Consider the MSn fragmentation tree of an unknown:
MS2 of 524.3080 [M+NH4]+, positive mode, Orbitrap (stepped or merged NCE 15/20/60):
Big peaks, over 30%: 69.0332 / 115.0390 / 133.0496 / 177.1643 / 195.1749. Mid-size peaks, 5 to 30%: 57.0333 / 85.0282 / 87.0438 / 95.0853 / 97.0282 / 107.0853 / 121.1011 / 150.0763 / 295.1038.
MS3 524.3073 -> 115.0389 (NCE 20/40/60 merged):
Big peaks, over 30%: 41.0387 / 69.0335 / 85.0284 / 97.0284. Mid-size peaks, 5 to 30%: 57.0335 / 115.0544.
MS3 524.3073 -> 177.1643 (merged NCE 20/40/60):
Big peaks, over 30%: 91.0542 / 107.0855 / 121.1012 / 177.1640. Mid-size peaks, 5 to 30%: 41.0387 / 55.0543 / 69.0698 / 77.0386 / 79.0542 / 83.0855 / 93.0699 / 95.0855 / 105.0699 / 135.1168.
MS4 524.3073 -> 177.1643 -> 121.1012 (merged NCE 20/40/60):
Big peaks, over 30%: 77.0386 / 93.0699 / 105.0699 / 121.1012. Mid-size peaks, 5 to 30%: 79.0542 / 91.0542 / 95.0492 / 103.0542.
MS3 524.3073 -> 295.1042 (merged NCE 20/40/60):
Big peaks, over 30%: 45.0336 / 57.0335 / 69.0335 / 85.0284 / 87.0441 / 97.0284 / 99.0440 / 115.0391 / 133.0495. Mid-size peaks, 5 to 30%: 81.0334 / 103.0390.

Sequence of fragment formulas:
C24H46NO11+ -(C19H39NO8)-> C5H7O3+
C24H46NO11+ -(C11H25NO11)-> C13H21+ -(C4H8)-> C9H13+
C24H46NO11+ -(C13H27NO2)-> C11H19O9+
Neutral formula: C24H42O11
What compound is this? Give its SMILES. CC(O)C=CC1C(C)CC(OC2OC(COC3OCC(O)(CO)C3O)C(O)C(O)C2O)CC1(C)C
